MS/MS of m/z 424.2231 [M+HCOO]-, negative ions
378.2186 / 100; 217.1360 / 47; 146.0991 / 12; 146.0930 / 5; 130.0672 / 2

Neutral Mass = 379.2260
Formula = C23H29N3O2
Groups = amide, aniline nitrogen, benzene ring
Smiles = CCNC(=O)c1ccc(CNC(=O)CCN2c3ccccc3CCC2C)cc1
Instrument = Bruker timsTOF Pro 2
Collision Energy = 20/40/60 eV combined
Ccs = 216.2
